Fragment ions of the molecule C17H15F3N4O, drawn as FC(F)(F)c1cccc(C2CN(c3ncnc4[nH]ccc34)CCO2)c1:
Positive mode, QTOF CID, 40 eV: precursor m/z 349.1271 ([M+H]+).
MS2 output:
30-100% at m/z 349.1276 [C17H16F3N4O+],161.0827 [C8H9N4+].
5-30% at m/z 329.1206 [C17H15F2N4O+],118.0403 [C6H4N3+],276.0746,159.0668 [C8H7N4+],147.0671,120.0561 [C6H6N3+].
0-5% at m/z 93.0451,265.0877 [C15H10FN4+],278.0899,305.1001 [C15H12F3N4+],285.0938 [C15H11F2N4+],331.1175 [C17H14F3N4+],286.1019.
